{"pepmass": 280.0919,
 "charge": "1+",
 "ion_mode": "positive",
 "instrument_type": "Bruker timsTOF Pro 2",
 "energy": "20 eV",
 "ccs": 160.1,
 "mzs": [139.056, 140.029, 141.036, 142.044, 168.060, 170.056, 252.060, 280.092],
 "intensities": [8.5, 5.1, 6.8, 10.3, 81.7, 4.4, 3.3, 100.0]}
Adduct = [M+H]+
Neutral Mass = 279.0842
Formula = C13H14FN3OS
Neutral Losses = C2H4 (ethylene) to 252.060
Groups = thioether; benzene ring; aryl fluoride
Smiles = Fc1ccccc1OCCSc1nnc(C2CC2)[nH]1
